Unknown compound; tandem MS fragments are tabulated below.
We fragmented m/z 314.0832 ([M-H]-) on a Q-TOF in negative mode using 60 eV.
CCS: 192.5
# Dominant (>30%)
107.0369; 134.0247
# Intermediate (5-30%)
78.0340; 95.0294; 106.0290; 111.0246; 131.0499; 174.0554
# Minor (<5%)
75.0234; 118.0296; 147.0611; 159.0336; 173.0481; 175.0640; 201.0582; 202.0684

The [M-H]- assignment implies a neutral mass of 314.0832 + 1.0073 = 315.0905 Da.
Accurate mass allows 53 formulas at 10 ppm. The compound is C17H14FNO4 (-0.7 ppm, 11 rings plus double bonds).
Diagnostic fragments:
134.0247 C7H4NO2-, loss of C10H9FO2
111.0246 C6H4FO-, loss of C11H9NO3
106.0290 C6H4NO-, loss of C11H9FO3
95.0294 C6H4F-, loss of C11H9NO4
78.0340 C5H4N-, loss of C12H9FO4
Cleaved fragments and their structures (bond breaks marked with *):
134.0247 *Oc1ccc(NC(*)=O)cc1
111.0246 *Oc1cccc(F)c1
106.0290 *Nc1ccc(O*)cc1
95.0294 *c1cccc(F)c1
So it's O=C(O)C1(C(=O)Nc2ccc(Oc3cccc(F)c3)cc2)CC1, which fits C17H14FNO4.
